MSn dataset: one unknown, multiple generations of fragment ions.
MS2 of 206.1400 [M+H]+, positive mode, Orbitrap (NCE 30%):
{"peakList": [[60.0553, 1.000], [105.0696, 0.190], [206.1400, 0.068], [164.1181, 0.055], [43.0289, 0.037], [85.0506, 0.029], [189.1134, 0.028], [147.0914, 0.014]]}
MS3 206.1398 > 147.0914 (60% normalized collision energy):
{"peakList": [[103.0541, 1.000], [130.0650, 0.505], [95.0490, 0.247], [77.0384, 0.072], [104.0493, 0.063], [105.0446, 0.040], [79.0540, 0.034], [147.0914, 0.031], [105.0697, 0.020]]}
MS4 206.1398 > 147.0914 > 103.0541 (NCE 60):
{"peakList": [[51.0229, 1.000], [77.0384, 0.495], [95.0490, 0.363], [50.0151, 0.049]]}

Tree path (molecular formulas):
C10H16N5+ -(CH5N3)-> C9H11N2+ -(CH4N2)-> C8H7+
- Assigned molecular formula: C10H15N5
- Compound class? Guanidines
- Canonical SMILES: C(N)(N)=NC(N)=NCCc1ccccc1
- Name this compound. Phenformin
